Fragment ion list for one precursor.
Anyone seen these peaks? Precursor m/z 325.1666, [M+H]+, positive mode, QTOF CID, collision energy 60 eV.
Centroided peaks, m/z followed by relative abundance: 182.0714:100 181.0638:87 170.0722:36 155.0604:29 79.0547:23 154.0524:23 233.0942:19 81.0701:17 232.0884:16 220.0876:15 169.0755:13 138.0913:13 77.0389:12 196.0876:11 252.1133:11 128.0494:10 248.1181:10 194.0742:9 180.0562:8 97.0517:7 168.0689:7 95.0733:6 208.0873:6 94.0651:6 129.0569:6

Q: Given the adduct [M+H]+, what is the neutral mass? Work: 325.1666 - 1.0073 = 324.1593 Da.
Even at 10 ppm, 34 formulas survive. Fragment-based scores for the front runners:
C9H22FN8O2P +1.8 ppm, 76%
C18H20N4O2 +2.2 ppm, 97%
C10H24N6O4S +4.2 ppm, 80%
C11H17FN10O +6.9 ppm, 78%
Top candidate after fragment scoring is C18H20N4O2 at +2.2 ppm with RDBE 11.
Fragment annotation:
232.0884 C15H10N3+, loss of C3H11NO2
182.0714 C11H8N3+, loss of C7H13NO2
170.0722 C10H8N3+, loss of C8H13NO2
155.0604 C10H7N2+, loss of C8H14N2O2
154.0524 C10H6N2+, loss of C8H15N2O2
81.0701 C6H9+, loss of C12H12N4O2
79.0547 C6H7+, loss of C12H14N4O2
Fragment-to-structure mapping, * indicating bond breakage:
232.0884 *C1(*)CCCN(c2c(C#N)cnc3ccccc23)C1
170.0722 *N(*)c1c(C#N)cnc2ccccc12
155.0604 *c1c(C#N)cnc2ccccc12
154.0524 *c1c(C#N)cnc2ccccc12
Formula C18H20N4O2 - structure CNC(=O)CC1(O)CCCN(c2c(C#N)cnc3ccccc23)C1.
